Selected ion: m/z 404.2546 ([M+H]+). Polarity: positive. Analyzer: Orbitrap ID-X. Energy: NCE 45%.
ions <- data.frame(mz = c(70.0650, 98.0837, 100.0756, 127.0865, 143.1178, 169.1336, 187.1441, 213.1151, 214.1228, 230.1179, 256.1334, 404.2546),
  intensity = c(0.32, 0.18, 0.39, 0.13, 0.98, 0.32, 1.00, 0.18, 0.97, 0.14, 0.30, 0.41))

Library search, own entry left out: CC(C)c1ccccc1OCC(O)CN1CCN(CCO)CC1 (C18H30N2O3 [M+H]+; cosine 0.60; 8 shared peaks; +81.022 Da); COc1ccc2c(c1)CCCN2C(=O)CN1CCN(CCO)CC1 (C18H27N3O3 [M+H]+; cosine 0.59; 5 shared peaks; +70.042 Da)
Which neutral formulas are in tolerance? C14H35ClFN7O3 (-0.2 ppm), C22H33N3O4 (+0.5 ppm), C18H37F3NO3P (+2.5 ppm), C25H32F3N (-3.4 ppm); 25 CHNOPSFCl formulas within 5 ppm
Determine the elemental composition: C22H33N3O4
What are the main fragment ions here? 214.1228 C14H16NO+, 187.1441 C9H19N2O2+, 143.1178 C7H15N2O+
Which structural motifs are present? ketone, alcohol, tertiary amine, benzene ring, indole, piperazine
Write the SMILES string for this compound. CCn1c(C)c(C(C)=O)c2cc(OCC(O)CN3CCN(CCO)CC3)ccc21
